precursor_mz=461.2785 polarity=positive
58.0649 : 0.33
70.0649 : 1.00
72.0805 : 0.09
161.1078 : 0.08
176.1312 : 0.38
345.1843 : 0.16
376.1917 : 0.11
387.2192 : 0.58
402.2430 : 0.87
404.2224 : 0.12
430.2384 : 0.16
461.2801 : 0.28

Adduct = [M+H]+
Neutral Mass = 460.2699
Formula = C25H32N8O
Precursor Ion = C25H33N8O+
Smiles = c1cc(Nc2ncc3c(n2)-c2c(c(C(=O)NC)nn2C)C(C)(C)C3)ccc1N1CCN(C)CC1
Name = Milciclib
Instrument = Orbitrap ID-X
Collision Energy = NCE 45%
